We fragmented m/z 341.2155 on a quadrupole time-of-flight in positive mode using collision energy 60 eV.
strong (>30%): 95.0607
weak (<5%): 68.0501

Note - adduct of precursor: [M+H]+. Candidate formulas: C12H24N10O2 (-0.4 ppm), C17H26F2N4O (+2.2 ppm), C19H32O3S (+3.0 ppm), C17H34F2S2 (+3.6 ppm); 26 CHNOPSFCl formulas within 10 ppm. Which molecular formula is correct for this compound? C17H26F2N4O. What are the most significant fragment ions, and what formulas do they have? 95.0607 C5H7N2+. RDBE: 6. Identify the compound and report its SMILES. Cn1cc(CN2CCCN(C(=O)C3CCCC(F)(F)C3)CC2)cn1.
